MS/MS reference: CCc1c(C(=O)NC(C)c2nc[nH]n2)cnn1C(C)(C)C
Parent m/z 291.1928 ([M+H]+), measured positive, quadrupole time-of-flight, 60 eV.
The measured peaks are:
123.0559 100 C6H7N2O+
95.0608 25 C5H7N2+
108.0325 21
68.0497 4
105.0457 4 C6H5N2+
69.0458 4
78.0343 3 C5H4N+
80.0381 3 C4H4N2+
Collision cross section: 174.0
